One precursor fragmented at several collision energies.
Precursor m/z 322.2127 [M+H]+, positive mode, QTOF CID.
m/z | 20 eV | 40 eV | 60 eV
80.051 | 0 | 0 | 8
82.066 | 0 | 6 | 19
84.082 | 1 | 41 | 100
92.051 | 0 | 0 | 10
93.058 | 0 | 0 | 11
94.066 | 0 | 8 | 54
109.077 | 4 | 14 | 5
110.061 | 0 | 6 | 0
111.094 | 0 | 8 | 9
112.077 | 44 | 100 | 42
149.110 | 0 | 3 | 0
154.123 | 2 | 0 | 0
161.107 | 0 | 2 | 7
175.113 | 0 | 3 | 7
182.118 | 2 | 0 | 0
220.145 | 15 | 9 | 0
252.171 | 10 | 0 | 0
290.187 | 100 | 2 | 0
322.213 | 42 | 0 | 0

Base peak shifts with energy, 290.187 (C16H24N3O2+) first, then 84.082 (C5H10N+) at the top of the ramp.
FRAGMENTS: 290.187 C16H24N3O2+; 220.145 C12H18N3O+; 112.077 C6H10NO+; 109.077 C6H9N2+; 94.066 C6H8N+; 93.058 C6H7N+; 84.082 C5H10N+; 82.066 C5H8N+
FORMULA: C17H27N3O3
SMILES: CCCC(=O)N1CCC(c2nc(C(C)(OC)C3CC3)no2)CC1
NAME: 1-{4-[3-(1-cyclopropyl-1-methoxyethyl)-1,2,4-oxadiazol-5-yl]piperidin-1-yl}butan-1-one
